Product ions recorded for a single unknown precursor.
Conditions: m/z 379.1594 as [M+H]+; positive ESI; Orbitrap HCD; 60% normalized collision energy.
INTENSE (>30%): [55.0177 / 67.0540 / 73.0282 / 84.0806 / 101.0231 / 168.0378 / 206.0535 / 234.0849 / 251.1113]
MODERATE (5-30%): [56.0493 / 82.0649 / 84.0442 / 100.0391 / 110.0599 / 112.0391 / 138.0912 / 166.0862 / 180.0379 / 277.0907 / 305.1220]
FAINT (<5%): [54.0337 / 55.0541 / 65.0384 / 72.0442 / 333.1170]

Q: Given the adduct [M+H]+, what is the neutral mass? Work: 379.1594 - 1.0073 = 378.1521 Da.
With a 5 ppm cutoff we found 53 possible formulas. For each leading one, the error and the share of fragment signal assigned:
C15H21F3N4O4 +1.7 ppm, 100%
C13H18N10O4 +2.3 ppm, 100%
C19H24FN2O3P +3.3 ppm, 100%
C13H26N6O3S2 +3.6 ppm, 100%
Coverage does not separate C15H21F3N4O4 from C13H18N10O4; the formula is C15H21F3N4O4 (+1.7 ppm, RDBE 6).
Breaking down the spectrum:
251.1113 C9H14F3N4O+, loss of C6H8O3
234.0849 C9H11F3N3O+, loss of C6H11NO3
206.0535 C7H7F3N3O+, loss of C8H15NO3
168.0378 C4H5F3N3O+, loss of C11H17NO3
101.0231 C4H5O3+, loss of C11H17F3N4O
84.0806 C5H10N+, loss of C10H12F3N3O4; tetrahydropyridinium (piperidine type)
73.0282 C3H5O2+, loss of C12H17F3N4O2
67.0540 C5H7+, loss of C10H15F3N4O4
55.0177 C3H3O+, loss of C12H19F3N4O3
For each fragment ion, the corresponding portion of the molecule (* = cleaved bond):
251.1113 *N1CCC(n2nc(C(F)(F)F)n(C)c2=O)CC1
234.0849 *CCC(CC*)n1nc(C(F)(F)F)n(C)c1=O
168.0378 *n1nc(C(F)(F)F)n(C)c1=O
101.0231 *OC(=O)CCC(*)=O
Everything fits CCOC(=O)CCC(=O)N1CCC(n2nc(C(F)(F)F)n(C)c2=O)CC1, a C15H21F3N4O4 molecule.
